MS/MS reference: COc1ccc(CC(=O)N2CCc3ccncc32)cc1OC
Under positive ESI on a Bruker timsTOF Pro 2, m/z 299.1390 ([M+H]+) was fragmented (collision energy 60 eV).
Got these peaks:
# Dominant
93.0577 [C6H7N+], 121.0766 [C7H9N2+]
# Intermediate
77.0390 [C6H5+], 92.0498 [C6H6N+], 94.0652 [C6H8N+], 107.0495 [C7H7O+], 119.0608 [C7H7N2+], 135.0447 [C8H7O2+], 151.0760 [C9H11O2+]
